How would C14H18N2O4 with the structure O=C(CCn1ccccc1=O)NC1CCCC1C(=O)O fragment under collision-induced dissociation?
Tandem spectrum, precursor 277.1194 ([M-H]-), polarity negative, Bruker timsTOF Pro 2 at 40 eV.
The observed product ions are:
[182.082, 0.11]
[128.072, 0.11]
[94.030, 1.00]
[70.030, 0.05]
Collision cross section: 164.7
